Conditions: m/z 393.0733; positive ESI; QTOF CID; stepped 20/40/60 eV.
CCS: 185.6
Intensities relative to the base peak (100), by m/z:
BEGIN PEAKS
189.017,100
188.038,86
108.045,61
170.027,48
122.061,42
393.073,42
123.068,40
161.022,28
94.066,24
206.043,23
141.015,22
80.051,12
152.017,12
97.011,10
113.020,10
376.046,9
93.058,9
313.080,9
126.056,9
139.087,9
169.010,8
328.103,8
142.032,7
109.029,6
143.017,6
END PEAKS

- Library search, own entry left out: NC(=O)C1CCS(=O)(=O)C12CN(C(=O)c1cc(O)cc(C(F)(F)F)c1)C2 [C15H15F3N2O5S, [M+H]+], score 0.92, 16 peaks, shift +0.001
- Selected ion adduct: [M+H]+
- State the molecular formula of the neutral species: C15H15F3N2O5S
- Determine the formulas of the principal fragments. 376.046 C15H13F3NO5S+; 313.080 C14H12F3N2O3+; 188.038 C7H10NO3S+; 170.027 C7H8NO2S+; 142.032 C6H8NOS+; 123.068 C7H9NO+; 93.058 C6H7N+
- Which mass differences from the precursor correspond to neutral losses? H3N (ammonia) to 376.046
- Structure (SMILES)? NC(=O)C1CCS(=O)(=O)C12CN(C(=O)c1ccc(C(F)(F)F)c(O)c1)C2
